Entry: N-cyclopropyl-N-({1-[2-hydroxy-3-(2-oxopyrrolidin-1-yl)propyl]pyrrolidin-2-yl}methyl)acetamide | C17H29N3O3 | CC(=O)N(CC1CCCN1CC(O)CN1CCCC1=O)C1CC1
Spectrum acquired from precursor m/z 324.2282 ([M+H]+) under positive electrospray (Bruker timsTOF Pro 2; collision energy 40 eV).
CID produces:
INTENSE [> 30 %]: [126.0917 [C7H12NO+]]
MODERATE [5–30 %]: [84.0810 [C5H10N+],142.0865 [C7H12NO2+],98.0602 [C5H8NO+]]
CCS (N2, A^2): 177.8
